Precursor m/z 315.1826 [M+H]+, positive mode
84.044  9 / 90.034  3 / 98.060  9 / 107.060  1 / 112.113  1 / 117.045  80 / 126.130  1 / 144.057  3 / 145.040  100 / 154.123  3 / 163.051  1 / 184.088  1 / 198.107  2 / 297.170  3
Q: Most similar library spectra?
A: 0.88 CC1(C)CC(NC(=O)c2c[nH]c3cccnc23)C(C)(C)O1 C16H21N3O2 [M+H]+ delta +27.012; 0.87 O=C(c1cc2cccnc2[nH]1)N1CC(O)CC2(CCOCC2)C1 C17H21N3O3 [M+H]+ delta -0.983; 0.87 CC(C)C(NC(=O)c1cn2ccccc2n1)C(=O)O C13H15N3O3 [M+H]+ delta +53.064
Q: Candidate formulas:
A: C17H22N4O2 (+3.3 ppm), C16H26O6 (+7.6 ppm), C14H28F2O3S (+8.3 ppm), C14H23F5N2 (-9.0 ppm); 27 CHNOPSFCl formulas within 10 ppm
Q: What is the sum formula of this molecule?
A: C17H22N4O2
Q: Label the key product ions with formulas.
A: 145.040 C8H5N2O+, 144.057 C8H6N3+, 117.045 C7H5N2+, 98.060 C5H8NO+, 84.044 C4H6NO+
Q: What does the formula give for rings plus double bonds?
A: 9
Q: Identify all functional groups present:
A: amide; lactam; pyrimidine
Q: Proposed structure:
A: CC(C)(C)C1NC(=O)CCC1NC(=O)c1cc2cccn2cn1
Q: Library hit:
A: rac-N-[(2R,3S)-2-tert-butyl-6-oxopiperidin-3-yl]pyrrolo[1,2-c]pyrimidine-3-carboxamide
Q: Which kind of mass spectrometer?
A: Bruker timsTOF Pro 2
Q: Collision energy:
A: 40 eV
Q: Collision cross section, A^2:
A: 202.7
